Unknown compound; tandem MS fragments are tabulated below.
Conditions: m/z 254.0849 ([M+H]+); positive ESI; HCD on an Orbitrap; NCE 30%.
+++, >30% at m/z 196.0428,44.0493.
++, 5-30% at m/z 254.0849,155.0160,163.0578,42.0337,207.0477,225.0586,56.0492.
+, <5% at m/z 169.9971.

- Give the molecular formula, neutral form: C12H15NO3S
- SMILES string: O=C(O)c1cc2c(s1)CCOC21CCNCC1
